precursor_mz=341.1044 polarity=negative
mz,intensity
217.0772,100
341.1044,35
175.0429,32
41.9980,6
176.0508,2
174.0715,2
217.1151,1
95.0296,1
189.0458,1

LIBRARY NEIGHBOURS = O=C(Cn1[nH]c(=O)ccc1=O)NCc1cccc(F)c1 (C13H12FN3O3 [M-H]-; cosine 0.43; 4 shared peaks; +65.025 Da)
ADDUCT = [M-H]-
CANDIDATE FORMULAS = C12H24ClN2O5P (+1.6 ppm), C13H14N10S (-2.0 ppm), C13H20F2O8 (-2.8 ppm), C14H20Cl2N6 (-2.8 ppm), C17H15FN4O3 (-3.3 ppm); 39 CHNOPSFCl formulas within 5 ppm
FORMULA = C17H15FN4O3
DIAGNOSTIC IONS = 41.9980 = cyanate
SMILES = Cc1cc(NC(=O)C(C)n2nc(-c3ccc(F)cc3)ccc2=O)on1
INSTRUMENT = Orbitrap ID-X
COLLISION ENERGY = NCE 20
